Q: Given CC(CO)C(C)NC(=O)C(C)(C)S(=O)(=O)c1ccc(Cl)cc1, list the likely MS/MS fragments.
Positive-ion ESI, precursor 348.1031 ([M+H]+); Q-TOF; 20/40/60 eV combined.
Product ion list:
> 30 %: 155.131, 158.968, 262.031, 330.093 | 5–30 %: 130.972, 140.108, 144.139, 153.047, 154.123, 173.141, 245.004, 348.104 | ≤ 5 %: 86.097, 111.000, 125.016, 288.046
